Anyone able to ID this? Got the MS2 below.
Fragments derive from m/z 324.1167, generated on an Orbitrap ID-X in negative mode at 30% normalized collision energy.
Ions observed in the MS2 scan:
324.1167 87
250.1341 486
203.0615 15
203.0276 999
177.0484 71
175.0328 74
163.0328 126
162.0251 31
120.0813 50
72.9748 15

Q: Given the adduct [M-H]-, what is the neutral mass? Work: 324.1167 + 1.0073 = 325.1240 Da.
Searched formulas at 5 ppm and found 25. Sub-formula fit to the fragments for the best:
C8H17F2N9OS -1.6 ppm, 74%
C10H15N9O4 -2.2 ppm, 72%
C18H19N3OS -2.8 ppm, 99%
The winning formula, C18H19N3OS, shows a -2.8 ppm deviation and RDBE 11.
Candidate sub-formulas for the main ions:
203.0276 C10H7N2OS-, loss of C8H11N
177.0484 C9H9N2S-, loss of C9H9NO
175.0328 C9H7N2S-, loss of C9H11NO
163.0328 C8H7N2S-, loss of C10H11NO
162.0251 C8H6N2S-, loss of C10H12NO
120.0813 C8H10N-, loss of C10H8N2OS
Bond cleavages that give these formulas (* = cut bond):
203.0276 *C(=O)CSc1nc2ccc(C)cc2[nH]1
177.0484 *CSc1nc2ccc(C)cc2[nH]1
175.0328 *CSc1nc2ccc(C)cc2[nH]1
163.0328 *Sc1nc2ccc(C)cc2[nH]1
It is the C18H19N3OS compound drawn as Cc1ccc2nc(SCC(=O)Nc3ccc(C)c(C)c3)[nH]c2c1.
